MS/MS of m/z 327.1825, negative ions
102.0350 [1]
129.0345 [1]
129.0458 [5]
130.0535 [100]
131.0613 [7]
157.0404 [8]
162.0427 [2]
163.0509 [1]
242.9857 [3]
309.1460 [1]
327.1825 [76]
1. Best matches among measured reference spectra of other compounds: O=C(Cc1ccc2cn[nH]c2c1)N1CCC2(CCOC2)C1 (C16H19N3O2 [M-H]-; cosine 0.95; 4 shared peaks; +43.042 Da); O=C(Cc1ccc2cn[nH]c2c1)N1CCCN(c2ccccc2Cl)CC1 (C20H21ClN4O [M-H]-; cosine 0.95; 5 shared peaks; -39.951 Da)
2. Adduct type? [M-H]-
3. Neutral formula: C18H24N4O2
4. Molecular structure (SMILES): CCN1CCC2OCCN(C(=O)Cc3ccc4cn[nH]c4c3)C2C1
5. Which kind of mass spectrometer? Orbitrap ID-X, MSn scans merged into one pseudo-MS2
6. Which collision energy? stepped or merged NCE 20/40/60
